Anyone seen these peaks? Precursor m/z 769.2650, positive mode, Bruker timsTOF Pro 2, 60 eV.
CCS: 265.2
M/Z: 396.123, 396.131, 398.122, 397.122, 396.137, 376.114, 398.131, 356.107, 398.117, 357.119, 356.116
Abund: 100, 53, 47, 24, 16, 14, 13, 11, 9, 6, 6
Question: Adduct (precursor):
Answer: [2M+Na]+
Question: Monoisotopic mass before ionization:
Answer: 373.1369
Question: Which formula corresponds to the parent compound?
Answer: C17H22ClF2N3O2
Question: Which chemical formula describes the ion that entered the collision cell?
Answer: C34H44Cl2F4N6NaO4+
Question: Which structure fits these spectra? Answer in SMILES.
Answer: CCN(CCNC(=O)c1cc(N2CCCC2=O)ccc1Cl)CC(F)F
